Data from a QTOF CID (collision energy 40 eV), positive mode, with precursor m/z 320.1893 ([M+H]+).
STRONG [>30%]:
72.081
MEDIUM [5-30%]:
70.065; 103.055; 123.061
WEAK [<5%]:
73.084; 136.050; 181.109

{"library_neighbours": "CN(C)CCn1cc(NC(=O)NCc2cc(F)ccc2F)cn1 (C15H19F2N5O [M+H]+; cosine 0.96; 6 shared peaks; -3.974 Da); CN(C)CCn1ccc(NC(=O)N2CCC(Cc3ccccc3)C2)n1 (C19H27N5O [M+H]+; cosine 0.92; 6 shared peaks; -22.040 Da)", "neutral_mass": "319.1808", "formula": "C16H22FN5O", "groups": "tertiary amine, urea, benzene ring, pyrazole, aryl fluoride", "name": "3-{1-[2-(dimethylamino)ethyl]-1H-pyrazol-3-yl}-1-[2-(3-fluorophenyl)ethyl]urea", "smiles": "CN(C)CCn1ccc(NC(=O)NCCc2cccc(F)c2)n1"}
